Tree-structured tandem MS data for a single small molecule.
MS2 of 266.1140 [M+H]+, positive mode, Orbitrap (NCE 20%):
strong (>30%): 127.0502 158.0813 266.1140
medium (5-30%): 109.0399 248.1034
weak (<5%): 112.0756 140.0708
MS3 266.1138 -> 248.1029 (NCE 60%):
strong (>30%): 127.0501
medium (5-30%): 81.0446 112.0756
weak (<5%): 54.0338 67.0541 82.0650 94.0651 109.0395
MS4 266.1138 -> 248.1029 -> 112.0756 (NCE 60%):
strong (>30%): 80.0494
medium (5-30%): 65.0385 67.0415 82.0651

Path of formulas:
C12H16N3O4+ -(H2O)-> C12H14N3O3+ -(C6H4N2O2)-> C6H10NO+
1. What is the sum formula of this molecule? C12H15N3O4
2. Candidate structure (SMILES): Cc1nc(C(=O)N2CC3COCC3(C(=O)O)C2)c[nH]1
